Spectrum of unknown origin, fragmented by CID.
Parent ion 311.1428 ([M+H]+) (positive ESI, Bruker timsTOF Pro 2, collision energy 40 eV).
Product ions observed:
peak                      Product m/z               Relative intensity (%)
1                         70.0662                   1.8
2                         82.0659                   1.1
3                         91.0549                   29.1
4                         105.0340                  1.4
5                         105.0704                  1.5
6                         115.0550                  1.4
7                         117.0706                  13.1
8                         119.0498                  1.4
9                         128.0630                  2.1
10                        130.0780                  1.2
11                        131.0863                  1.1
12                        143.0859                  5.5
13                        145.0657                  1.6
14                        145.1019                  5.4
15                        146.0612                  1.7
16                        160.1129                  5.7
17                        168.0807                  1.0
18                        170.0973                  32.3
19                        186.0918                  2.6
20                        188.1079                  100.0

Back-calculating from [M+H]+, 311.1428 - 1.0073 yields a neutral mass of 310.1355 Da.
Formula: C15H22N2O3S, +1.3 ppm, RDBE 6 (one of 38 candidates at 10 ppm).
Interpreting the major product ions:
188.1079 C12H14NO+, loss of C3H9NO2S
170.0973 C12H12N+, loss of C3H11NO3S
160.1129 C11H14N+, loss of C4H9NO3S
117.0706 C9H9+, loss of C6H14N2O3S
91.0549 C7H7+, loss of C8H16N2O3S; benzyl/tropylium
Substructure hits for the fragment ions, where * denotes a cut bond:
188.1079 *C(=O)N1CCCC1Cc1ccccc1
160.1129 *N1CCCC1Cc1ccccc1
117.0706 *CC(*)Cc1ccccc1
91.0549 *Cc1ccccc1
Verdict: 2-benzyl-N-(2-methanesulfonylethyl)pyrrolidine-1-carboxamide, formula C15H22N2O3S, SMILES CS(=O)(=O)CCNC(=O)N1CCCC1Cc1ccccc1.
